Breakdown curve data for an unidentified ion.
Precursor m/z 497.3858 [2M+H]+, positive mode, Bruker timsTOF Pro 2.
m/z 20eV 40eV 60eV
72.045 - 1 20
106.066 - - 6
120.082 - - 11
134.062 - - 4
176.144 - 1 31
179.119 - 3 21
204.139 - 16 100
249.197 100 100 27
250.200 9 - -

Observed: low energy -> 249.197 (C15H25N2O+) base peak; high energy -> 204.139 (C13H18NO+) base peak.
1. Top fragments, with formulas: 249.197 C15H25N2O+; 204.139 C13H18NO+; 179.119 C10H15N2O+; 176.144 C12H18N+; 120.082 C8H10N+; 72.045 C3H6NO+
2. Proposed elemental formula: C15H24N2O
3. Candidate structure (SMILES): Cc1c(NCC(C)(C)C)cccc1C(=O)N(C)C
4. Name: 3-[(2,2-dimethylpropyl)amino]-N,N,2-trimethylbenzamide
